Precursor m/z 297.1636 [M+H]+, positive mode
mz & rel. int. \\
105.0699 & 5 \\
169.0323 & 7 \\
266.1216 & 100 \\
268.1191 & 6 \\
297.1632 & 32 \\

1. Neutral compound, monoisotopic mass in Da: 296.1558
2. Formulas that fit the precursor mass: C15H24N2O2S (+1.6 ppm), C14H26ClFO3 (+2.9 ppm), C17H25ClO2 (+6.8 ppm); 24 CHNOPSFCl formulas within 10 ppm
3. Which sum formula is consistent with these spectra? C15H24N2O2S
4. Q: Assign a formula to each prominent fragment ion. 266.1216 C14H20NO2S+, 169.0323 C8H9O2S+, 105.0699 C8H9+
5. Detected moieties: secondary amine, sulfonamide, benzene ring, piperidine
6. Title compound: {[1-(2,4-dimethylbenzenesulfonyl)piperidin-4-yl]methyl}(methyl)amine
7. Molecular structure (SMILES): c1(C)cc(C)ccc1S(=O)(=O)N1CCC(CNC)CC1
8. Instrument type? Bruker timsTOF Pro 2
9. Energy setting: 20 eV
10. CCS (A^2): 168.6
